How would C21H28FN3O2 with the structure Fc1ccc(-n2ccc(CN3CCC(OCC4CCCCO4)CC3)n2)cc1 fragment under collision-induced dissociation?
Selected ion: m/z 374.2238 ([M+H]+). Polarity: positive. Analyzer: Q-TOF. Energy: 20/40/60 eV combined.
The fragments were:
30-100%: [175.0679 [C10H8FN2+] 374.2253 [C21H29FN3O2+]]
5-30%: [135.0488 148.0567 258.1410 [C15H17FN3+]]
Ion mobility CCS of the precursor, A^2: 199.0
